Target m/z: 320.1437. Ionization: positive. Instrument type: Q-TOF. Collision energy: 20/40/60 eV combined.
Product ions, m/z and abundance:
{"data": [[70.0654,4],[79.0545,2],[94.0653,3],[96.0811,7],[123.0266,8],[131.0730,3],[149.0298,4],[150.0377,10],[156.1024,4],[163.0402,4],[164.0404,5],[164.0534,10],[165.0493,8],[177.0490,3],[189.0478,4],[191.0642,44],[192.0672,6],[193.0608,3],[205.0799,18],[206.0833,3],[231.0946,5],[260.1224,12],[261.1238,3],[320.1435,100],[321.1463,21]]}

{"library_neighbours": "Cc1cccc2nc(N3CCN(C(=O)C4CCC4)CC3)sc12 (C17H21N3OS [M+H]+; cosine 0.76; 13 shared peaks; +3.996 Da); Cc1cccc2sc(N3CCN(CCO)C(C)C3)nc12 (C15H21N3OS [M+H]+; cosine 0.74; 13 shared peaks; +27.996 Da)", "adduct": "[M+H]+", "candidate_formulas": "C16H21N3O2S (+3.1 ppm), C12H21N3O7 (-4.8 ppm), C11H21F4N3OS (+7.1 ppm), C9H22FN3O8 (-8.4 ppm); 43 CHNOPSFCl formulas within 10 ppm", "formula": "C16H21N3O2S", "fragments": "260.1224 C14H18N3S+, 231.0946 C13H15N2S+, 205.0799 C11H13N2S+, 191.0642 C10H11N2S+, 165.0493 C8H9N2S+, 164.0404 C8H8N2S+, 150.0377 C8H8NS+, 96.0811 C6H10N+", "groups": "carboxylic acid; tertiary amine; benzene ring; piperazine; thiazole", "smiles": "C(CC(=O)O)N1CCN(c2nc3cccc(C)c3s2)C(C)C1"}
